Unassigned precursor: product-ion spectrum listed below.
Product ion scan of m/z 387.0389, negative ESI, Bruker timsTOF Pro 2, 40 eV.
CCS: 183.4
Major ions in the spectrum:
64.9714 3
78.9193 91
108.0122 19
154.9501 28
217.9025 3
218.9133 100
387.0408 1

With [M-H]- as the ion type, we get M = 387.0389 + 1.0073 = 388.0462.
The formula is C15H21BrN2O3S (+1.4 ppm, RDBE 6).
Fragment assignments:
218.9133 C6H4BrO2S-, loss of C9H16N2O
217.9025 C6H3BrO2S-, loss of C9H17N2O
154.9501 C6H4Br-, loss of C9H16N2O3S
108.0122 C2H6NO2S-, loss of C13H14BrNO
78.9193 Br-, loss of C15H20N2O3S; bromide
Fragment-to-structure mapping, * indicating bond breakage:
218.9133 *c1ccc(Br)c(S(*)(=O)=O)c1
217.9025 *c1ccc(Br)c(S(*)(=O)=O)c1
154.9501 *c1ccc(Br)c(*)c1
108.0122 *S(=O)(=O)N(C)C
Solution: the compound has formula C15H21BrN2O3S and SMILES CN(C)S(=O)(=O)c1cc(C(=O)NC2CCCCC2)ccc1Br.
